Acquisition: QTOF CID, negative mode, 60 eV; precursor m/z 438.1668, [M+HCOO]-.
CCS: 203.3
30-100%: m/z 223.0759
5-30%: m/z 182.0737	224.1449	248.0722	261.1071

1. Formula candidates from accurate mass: C22H23N3O4 (-0.7 ppm), C10H23F4N9OS (+0.9 ppm), C11H25F2N5O8 (+3.8 ppm); 97 CHNOPSFCl formulas within 10 ppm
2. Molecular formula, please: C22H23N3O4
3. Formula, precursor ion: C23H24N3O6-
4. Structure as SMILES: Cc1nnc(C2CC(O)CN2C(=O)COc2ccccc2Cc2ccccc2)o1
